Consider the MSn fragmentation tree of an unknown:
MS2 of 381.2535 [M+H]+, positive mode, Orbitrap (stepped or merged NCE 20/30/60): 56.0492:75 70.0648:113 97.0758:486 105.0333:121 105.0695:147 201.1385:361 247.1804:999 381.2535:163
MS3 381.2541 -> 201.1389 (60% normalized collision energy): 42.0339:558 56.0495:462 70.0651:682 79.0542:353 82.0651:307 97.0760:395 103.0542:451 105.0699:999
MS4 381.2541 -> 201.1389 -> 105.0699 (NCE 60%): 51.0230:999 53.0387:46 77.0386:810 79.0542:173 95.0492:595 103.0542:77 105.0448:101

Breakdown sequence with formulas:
C24H33N2O2+ -(C11H16O2)-> C13H17N2+ -(C5H8N2)-> C8H9+
1. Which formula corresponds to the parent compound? C24H32N2O2
2. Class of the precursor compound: Organooxygen compounds / Carbonyl compounds
3. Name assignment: Eprazinone
4. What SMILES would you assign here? CCOC(CN1CCN(CC(C)C(=O)c2ccccc2)CC1)c1ccccc1
